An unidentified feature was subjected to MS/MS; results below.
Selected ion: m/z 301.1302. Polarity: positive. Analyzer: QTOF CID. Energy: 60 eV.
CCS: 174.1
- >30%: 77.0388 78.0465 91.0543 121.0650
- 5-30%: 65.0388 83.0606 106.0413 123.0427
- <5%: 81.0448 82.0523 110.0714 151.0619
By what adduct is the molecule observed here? [M+H]+. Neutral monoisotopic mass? 300.1222. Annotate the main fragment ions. 121.0650 C8H9O+, 91.0543 C7H7+, 78.0465 C6H6+, 77.0388 C6H5+, 65.0388 C5H5+. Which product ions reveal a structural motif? 91.0543 = benzyl/tropylium, 77.0388 = phenyl. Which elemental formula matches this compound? C15H16N4O3. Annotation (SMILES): COc1cccc(Cn2c(=O)c3c(ncn3C)n(C)c2=O)c1.
